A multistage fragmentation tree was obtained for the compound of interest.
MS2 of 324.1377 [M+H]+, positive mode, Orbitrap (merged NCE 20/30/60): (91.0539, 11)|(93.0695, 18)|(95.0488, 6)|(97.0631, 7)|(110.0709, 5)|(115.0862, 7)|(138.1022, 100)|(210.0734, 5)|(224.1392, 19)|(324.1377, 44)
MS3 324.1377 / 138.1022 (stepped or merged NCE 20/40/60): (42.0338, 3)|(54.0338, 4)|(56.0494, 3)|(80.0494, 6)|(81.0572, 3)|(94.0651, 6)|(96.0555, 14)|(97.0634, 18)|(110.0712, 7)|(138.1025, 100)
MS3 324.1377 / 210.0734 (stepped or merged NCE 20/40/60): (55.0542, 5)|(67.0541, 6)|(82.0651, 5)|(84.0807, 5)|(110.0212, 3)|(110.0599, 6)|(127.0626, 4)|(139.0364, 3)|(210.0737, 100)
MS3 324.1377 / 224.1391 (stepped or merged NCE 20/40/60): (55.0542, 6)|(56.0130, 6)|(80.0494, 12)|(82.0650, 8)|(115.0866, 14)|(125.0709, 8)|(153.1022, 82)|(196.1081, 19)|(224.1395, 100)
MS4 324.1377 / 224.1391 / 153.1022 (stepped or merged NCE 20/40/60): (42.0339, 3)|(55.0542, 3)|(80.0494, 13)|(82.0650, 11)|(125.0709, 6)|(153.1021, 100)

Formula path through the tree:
C15H22N3O3S+, minus C8H10O3S gives C7H12N3+
- what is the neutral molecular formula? C15H21N3O3S
- Structure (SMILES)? Cc1c(NC(=O)C2CC23CCS(=O)(=O)CC3)n[nH]c1C1CC1
